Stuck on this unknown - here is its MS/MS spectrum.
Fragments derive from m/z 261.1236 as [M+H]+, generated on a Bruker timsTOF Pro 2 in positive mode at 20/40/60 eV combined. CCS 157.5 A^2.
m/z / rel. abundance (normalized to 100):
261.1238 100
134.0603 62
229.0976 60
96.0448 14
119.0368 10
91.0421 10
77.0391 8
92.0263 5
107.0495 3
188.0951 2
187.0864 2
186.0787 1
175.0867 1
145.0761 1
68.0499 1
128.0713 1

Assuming [M+H]+, what neutral mass results? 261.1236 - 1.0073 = 260.1163 Da.
Of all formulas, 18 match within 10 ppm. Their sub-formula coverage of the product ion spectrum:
C6H18ClFN6O2 -0.2 ppm, 37%
C14H16N2O3 +0.9 ppm, 96%
C8H17N6O2P +4.9 ppm, 63%
C7H13FN8O2 +6.8 ppm, 63%
Fragment-based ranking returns C14H16N2O3; error = +0.9 ppm, RDBE = 8.
MS2 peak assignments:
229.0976 C13H13N2O2+, loss of methanol (CH4O)
107.0495 C7H7O+, loss of C7H10N2O2
92.0263 C6H4O+, loss of C8H13N2O2
77.0391 C6H5+, loss of C8H12N2O3; phenyl
The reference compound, COCCc1cc(=O)[nH]c(-c2cccc(OC)c2)n1, has the formula C14H16N2O3.
